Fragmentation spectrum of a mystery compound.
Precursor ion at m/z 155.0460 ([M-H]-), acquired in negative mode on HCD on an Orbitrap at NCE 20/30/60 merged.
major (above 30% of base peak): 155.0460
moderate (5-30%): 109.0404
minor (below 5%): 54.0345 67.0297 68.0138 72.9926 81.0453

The [M-H]- assignment implies a neutral mass of 155.0460 + 1.0073 = 156.0533 Da.
My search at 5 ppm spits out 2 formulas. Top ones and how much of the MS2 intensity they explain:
C4H10F2N2S 0.0 ppm, 12%
C6H8N2O3 -1.4 ppm, 100%
m/z 109.0404 unexplained by C4H10F2N2S; explained by C6H8N2O3 as C5H5N2O-.
Formula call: C6H8N2O3 | -1.4 ppm | RDBE 4
What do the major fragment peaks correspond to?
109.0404 C5H5N2O-, loss of formic acid (or H2O + CO) (CH2O2)
72.9926 C2HO3-, loss of C4H6N2
67.0297 C3H3N2-, loss of C3H4O3
Substructure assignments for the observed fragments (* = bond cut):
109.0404 *C(O)c1cncn1C
72.9926 *C(O)C(=O)O
67.0297 *c1cncn1*
Correct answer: Cn1cncc1C(O)C(=O)O with formula C6H8N2O3
